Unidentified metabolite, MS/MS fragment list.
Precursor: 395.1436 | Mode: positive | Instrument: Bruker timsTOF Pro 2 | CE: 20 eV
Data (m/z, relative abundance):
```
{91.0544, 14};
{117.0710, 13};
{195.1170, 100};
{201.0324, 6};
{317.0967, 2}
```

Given [M+H]+, one obtains M = 395.1436 - 1.0073 = 394.1363 Da.
Of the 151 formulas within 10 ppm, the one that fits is C22H22N2O3S (+3.1 ppm, RDBE 13).
Identify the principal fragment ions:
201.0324 C7H9N2O3S+, loss of C15H14
195.1170 C15H15+, loss of C7H8N2O3S
117.0710 C9H9+, loss of C13H14N2O3S
Cleavage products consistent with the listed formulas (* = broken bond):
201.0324 *NS(=O)(=O)c1ccc(C(N)=O)cc1
195.1170 *CC(C)(c1ccccc1)c1ccccc1
All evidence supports C22H22N2O3S with the connectivity CC(CNS(=O)(=O)c1ccc(C(N)=O)cc1)(c1ccccc1)c1ccccc1.
